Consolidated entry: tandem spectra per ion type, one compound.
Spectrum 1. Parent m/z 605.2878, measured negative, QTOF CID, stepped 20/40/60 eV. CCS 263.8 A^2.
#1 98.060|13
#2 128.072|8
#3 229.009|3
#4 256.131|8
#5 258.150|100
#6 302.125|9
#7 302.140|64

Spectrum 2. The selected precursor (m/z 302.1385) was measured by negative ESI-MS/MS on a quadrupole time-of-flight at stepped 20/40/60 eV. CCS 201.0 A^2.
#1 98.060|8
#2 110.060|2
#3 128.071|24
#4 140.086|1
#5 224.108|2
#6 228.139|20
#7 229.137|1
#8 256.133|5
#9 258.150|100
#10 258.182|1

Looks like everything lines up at 303.1475 from 605.2878 as [2M-H]-; 303.1458 from 302.1385 as [M-H]- neutral.
- Which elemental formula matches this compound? C17H21NO4
- Write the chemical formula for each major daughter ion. from the [2M-H]- precursor, 302.140 C17H20NO4-, 258.150 C16H20NO2-, 128.072 C6H10NO2-, 98.060 C5H8NO-
- SMILES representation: O=C(C1CCOC1)N1CCC(C(=O)O)(c2ccccc2)CC1
